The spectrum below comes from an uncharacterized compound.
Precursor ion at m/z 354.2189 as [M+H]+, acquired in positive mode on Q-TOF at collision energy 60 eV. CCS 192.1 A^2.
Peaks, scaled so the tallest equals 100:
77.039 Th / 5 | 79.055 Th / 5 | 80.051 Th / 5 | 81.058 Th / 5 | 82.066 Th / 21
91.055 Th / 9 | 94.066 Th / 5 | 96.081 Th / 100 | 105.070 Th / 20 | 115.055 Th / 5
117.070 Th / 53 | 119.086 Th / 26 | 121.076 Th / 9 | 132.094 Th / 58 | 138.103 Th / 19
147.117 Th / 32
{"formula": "C21H27N3O2", "smiles": "CC(C)(C)c1ccc(CC(=O)N2CCC3CCC32c2nnc(C)o2)cc1"}
